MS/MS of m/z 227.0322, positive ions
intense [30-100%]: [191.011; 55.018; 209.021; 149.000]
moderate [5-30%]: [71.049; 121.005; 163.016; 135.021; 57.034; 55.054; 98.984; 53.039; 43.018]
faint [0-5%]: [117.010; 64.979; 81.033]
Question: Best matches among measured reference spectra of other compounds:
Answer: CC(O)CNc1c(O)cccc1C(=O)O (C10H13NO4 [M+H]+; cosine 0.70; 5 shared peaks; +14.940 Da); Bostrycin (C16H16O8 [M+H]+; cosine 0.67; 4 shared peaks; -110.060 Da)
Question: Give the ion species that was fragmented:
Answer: [M+H]+
Question: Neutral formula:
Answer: C6H11O7P
Question: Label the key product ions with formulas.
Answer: 209.021 C6H10O6P+, 191.011 C6H8O5P+, 163.016 C5H8O4P+, 149.000 C4H6O4P+, 135.021 C4H8O3P+, 121.005 C3H6O3P+, 71.049 C4H7O+, 55.018 C3H3O+
Question: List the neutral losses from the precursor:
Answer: H2O (water) to 209.021; H4O2 (two waters) to 191.011
Question: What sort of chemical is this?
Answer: Organic acids and derivatives > Carboxylic acids and derivatives > Dicarboxylic acids and derivatives
Question: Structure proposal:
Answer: O=C(O)CCC(CP(=O)(O)O)C(=O)O
Question: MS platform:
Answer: Orbitrap ID-X, MSn scans merged into one pseudo-MS2
Question: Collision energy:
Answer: merged NCE 15/20/40/60
